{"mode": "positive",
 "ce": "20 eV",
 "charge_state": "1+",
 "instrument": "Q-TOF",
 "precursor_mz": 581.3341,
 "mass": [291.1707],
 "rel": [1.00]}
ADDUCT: [2M+H]+
NEUTRAL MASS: 290.1630
FORMULA: C16H22N2O3
PRECURSOR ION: C32H45N4O6+
RDBE: 7
